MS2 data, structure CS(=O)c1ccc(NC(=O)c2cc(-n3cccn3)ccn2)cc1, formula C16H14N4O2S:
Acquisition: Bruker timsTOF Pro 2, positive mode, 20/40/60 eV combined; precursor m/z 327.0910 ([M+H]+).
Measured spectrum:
69.045 4 C3H5N2+
76.019 11 C5H2N+
91.042 2 C6H5N+
117.046 5
118.053 7
124.022 6 C6H6NS+
138.038 6 C7H8NS+
139.045 17 C7H9NS+
140.026 8
144.056 100 C8H6N3+
162.067 4
172.051 11 C9H6N3O+
235.098 2 C14H11N4+
246.090 3 C15H10N4+
283.102 2 C15H15N4S+
294.058 9 C15H10N4OS+
309.081 6 C16H13N4OS+
310.088 8
312.068 45 C15H12N4O2S+
327.092 40 C16H15N4O2S+
